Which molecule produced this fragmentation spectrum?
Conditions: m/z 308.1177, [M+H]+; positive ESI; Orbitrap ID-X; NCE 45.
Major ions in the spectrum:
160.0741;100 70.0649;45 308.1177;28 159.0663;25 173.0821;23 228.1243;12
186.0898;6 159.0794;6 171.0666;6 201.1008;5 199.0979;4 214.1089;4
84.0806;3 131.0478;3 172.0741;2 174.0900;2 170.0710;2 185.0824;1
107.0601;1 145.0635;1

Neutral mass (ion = [M+H]+): 308.1177 - 1.0073 = 307.1104 Da.
Exam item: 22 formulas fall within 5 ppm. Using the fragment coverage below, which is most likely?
C11H11F2N9 -0.4 ppm, 95%
C13H17N5O2S +0.4 ppm, 100%
C10H15F6N3O -4.9 ppm, 99%
C13H17N5O2S and C10H15F6N3O tie on the fragments. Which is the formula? C13H17N5O2S (+0.4 ppm, RDBE 8).
Fragment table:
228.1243 C12H14N5+, loss of CH4O2S
186.0898 C10H10N4+, loss of C3H8NO2S
173.0821 C9H9N4+, loss of C4H9NO2S
171.0666 C9H7N4+, loss of C4H11NO2S
160.0741 C8H8N4+, loss of C5H10NO2S
159.0663 C8H7N4+, loss of C5H11NO2S
70.0649 C4H8N+, loss of C9H10N4O2S; pyrrolinium (proline/pyrrolidine immonium)
This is N-methyl-N-(1-{pyrido[2,3-d]pyrimidin-4-yl}pyrrolidin-3-yl)methanesulfonamide (C13H17N5O2S): CN(C1CCN(c2ncnc3ncccc23)C1)S(C)(=O)=O
